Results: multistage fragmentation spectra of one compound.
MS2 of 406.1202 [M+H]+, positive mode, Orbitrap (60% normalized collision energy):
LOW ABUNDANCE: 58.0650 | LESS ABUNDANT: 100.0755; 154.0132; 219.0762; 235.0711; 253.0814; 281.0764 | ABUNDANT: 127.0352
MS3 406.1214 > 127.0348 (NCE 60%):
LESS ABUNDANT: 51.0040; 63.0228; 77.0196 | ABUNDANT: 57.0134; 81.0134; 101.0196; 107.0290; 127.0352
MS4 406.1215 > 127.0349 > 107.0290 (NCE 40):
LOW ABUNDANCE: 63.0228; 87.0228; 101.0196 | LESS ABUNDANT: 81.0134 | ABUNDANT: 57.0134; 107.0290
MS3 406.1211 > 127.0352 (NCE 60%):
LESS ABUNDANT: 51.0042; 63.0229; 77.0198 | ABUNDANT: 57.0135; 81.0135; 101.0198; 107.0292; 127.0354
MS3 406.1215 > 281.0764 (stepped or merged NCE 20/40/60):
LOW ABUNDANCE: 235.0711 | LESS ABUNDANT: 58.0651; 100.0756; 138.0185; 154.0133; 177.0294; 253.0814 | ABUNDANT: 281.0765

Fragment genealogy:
C19H18F2N3O5+ -(C12H13N3O5)-> C7H5F2+
What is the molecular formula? C19H17F2N3O5
Class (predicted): Pyridinecarboxylic acids and derivatives
Assigned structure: CC1COC2Cn3cc(C(=O)NCc4ccc(F)cc4F)c(=O)c(O)c3C(=O)N12
Which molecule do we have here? Cabotegravir
